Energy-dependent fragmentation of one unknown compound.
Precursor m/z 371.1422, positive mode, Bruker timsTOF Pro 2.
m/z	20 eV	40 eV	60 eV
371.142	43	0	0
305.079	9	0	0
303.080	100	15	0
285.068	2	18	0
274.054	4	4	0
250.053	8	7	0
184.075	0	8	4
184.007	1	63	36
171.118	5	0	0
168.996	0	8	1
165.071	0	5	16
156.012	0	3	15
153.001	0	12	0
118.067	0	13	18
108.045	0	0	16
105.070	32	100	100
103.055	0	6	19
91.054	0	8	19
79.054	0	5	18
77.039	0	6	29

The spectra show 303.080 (C15H15N2O3S+) as the strongest signal at low energy, with 105.070 (C8H9+) taking its place at high energy.
1. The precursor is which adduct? [M+H-CH3OH]+
2. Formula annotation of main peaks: 303.080 C15H15N2O3S+, 285.068 C15H13N2O2S+, 184.007 C7H6NO3S+, 156.012 C6H6NO2S+, 153.001 C7H5O2S+, 118.067 C8H8N+, 105.070 C8H9+, 103.055 C8H7+
3. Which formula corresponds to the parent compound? C21H26N2O4S
4. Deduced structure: COCc1cccc(CNC(=O)c2cccc(S(=O)(=O)NC3CCCC3)c2)c1
